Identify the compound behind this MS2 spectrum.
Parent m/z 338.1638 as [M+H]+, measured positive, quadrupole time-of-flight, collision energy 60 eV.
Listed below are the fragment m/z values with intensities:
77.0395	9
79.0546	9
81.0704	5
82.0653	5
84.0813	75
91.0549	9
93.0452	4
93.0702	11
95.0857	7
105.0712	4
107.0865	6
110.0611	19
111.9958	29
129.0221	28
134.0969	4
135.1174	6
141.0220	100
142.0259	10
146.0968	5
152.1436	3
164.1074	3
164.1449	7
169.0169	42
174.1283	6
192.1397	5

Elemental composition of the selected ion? C17H25ClN3O2+
Determine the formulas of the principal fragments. 169.0169 C7H6ClN2O+, 141.0220 C6H6ClN2+, 129.0221 C5H6ClN2+, 111.9958 C5H3ClN+, 110.0611 C6H8NO+, 93.0702 C7H9+, 91.0549 C7H7+, 84.0813 C5H10N+
Identify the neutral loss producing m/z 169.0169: C10H19NO
Elemental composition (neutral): C17H24ClN3O2
What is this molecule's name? N-(5-chloropyridin-2-yl)-2-[2-(2-hydroxycyclohexyl)pyrrolidin-1-yl]acetamide
2D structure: N1(CC(=O)Nc2ccc(Cl)cn2)CCCC1C1CCCCC1O
